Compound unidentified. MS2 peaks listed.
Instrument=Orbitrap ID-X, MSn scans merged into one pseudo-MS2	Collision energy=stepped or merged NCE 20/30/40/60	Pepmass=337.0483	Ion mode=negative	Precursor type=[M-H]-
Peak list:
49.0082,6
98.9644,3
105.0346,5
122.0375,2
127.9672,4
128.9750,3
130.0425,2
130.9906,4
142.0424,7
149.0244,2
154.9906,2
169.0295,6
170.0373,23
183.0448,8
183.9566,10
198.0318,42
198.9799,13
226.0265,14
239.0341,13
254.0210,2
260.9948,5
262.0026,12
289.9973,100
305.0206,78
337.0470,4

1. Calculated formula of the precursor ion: C16H14ClO6-
2. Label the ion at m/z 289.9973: C14H7ClO5-
3. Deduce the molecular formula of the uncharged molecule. C16H15ClO6
4. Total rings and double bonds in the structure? 9
5. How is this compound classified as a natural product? Polyketides > Phloroglucinols > Acyl phloroglucinols
6. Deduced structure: COc1cc(O)c(C(=O)c2c(C)cc(O)cc2OC)c(O)c1Cl
7. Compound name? Griseophenone B
8. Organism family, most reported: Trichocomaceae
